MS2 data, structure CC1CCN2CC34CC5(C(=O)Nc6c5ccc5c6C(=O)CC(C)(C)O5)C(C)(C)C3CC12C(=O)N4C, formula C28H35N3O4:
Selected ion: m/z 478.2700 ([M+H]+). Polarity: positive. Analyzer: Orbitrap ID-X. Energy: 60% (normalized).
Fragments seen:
- abundant (>30%): 148.1120 152.1432 176.1436 188.1435 244.0972 353.1866 478.2717
- less abundant (5-30%): 150.1276 151.1355 161.1200 166.1102 174.1280 206.0452 299.1399 419.2343 422.2082
